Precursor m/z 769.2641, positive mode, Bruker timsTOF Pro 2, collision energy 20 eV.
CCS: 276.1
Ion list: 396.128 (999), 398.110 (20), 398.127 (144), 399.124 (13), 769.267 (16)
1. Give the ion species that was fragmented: [2M+Na]+
2. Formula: C17H27NO4S2
3. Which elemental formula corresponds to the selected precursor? C34H54N2NaO8S4+
